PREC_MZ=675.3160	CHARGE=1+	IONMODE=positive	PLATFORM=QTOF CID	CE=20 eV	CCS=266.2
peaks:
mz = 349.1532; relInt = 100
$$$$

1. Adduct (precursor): [2M+Na]+
2. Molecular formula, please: C19H22N2O3
3. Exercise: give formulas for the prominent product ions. 349.1532 C19H22N2NaO3+
